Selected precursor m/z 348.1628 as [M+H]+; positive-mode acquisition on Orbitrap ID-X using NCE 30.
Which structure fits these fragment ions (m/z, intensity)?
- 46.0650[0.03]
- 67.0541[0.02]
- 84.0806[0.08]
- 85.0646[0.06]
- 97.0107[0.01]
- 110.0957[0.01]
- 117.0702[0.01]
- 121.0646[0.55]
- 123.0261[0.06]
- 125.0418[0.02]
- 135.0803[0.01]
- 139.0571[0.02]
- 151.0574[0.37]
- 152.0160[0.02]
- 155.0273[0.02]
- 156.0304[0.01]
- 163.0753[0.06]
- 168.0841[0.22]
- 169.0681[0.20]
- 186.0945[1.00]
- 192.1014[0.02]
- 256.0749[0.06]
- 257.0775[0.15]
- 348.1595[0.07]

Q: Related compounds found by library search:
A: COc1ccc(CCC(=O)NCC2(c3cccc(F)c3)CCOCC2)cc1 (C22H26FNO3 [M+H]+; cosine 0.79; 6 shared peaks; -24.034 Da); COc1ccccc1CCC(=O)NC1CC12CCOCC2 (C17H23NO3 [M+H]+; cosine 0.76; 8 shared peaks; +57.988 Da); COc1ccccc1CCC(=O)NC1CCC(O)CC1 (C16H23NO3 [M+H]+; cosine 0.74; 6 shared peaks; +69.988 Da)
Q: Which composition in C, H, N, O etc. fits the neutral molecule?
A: C19H25NO3S
Q: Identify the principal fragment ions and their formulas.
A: 186.0945 C9H16NOS+; 169.0681 C9H13OS+; 168.0841 C9H14NS+; 151.0574 C9H11S+; 121.0646 C8H9O+
Q: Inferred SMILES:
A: COc1ccc(CCC(=O)NCCC(CCO)c2cccs2)cc1
